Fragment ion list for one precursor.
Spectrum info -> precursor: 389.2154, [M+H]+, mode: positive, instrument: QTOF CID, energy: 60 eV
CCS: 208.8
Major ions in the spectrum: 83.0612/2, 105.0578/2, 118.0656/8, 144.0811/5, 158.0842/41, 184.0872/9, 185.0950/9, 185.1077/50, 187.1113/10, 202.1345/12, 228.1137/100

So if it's [M+H]+, the molecule itself is 389.2154 - 1.0073 = 388.2081 Da.
Accurate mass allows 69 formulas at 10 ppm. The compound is C21H26F2N4O (+1.7 ppm, 10 rings plus double bonds).
Fragment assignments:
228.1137 C13H14N3O+, loss of C8H13F2N
185.1077 C12H13N2+, loss of C9H14F2N2O
184.0872 C11H10N3+, loss of C10H17F2NO
158.0842 C10H10N2+, loss of C11H17F2N2O
118.0656 C8H8N+, loss of C13H19F2N3O
Each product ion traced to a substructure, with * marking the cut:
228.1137 *C(=O)NC(C)c1ccc(-n2ccnc2C)cc1
185.1077 *C(C)c1ccc(-n2ccnc2C)cc1
158.0842 *c1ccc(-n2ccnc2C)cc1
118.0656 *NC(C)c1ccc(*)cc1
Result: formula C21H26F2N4O, SMILES Cc1nccn1-c1ccc(C(C)NC(=O)NC2CCC3(CC2)CC3(F)F)cc1
